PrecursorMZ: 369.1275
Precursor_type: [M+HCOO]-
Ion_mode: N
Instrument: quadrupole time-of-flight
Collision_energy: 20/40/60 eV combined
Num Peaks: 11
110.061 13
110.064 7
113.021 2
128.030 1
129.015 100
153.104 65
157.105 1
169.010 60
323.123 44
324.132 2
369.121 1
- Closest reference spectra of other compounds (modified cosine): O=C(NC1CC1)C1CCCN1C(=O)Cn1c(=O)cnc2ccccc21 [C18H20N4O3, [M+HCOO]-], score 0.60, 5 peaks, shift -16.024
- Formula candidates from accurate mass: C7H20F3N6O3P (+2.0 ppm), C16H18F2N2O3 (+2.3 ppm), C11H19ClF2N6O (+4.9 ppm), C10H19F2N6O2P (+5.5 ppm); 48 CHNOPSFCl formulas within 10 ppm
- So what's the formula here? C16H18F2N2O3
- What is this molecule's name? rac-(3aR,6aR)-2-[2-(3,5-difluorophenoxy)acetyl]-octahydrocyclopenta[c]pyrrole-3a-carboxamide
- Identify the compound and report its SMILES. NC(=O)C12CCCC1CN(C(=O)COc1cc(F)cc(F)c1)C2
